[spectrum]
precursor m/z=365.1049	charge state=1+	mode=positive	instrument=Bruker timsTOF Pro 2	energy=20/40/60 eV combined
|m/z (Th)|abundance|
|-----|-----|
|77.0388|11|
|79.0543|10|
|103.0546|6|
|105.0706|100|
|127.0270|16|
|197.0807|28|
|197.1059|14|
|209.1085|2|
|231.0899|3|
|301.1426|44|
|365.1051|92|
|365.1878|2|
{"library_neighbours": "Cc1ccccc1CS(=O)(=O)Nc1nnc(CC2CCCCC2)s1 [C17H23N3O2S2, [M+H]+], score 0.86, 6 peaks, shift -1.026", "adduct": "[M+Na]+", "neutral_mass": "342.1150", "formula": "C17H18N4O2S", "fragments": "197.0807 C9H10N4Na+; 105.0706 C8H9+; 103.0546 C8H7+; 79.0543 C6H7+; 77.0388 C6H5+", "diagnostic_ions": "77.0388 = phenyl", "smiles": "CCn1c(-c2ccccn2)nnc1S(=O)(=O)Cc1ccc(C)cc1"}
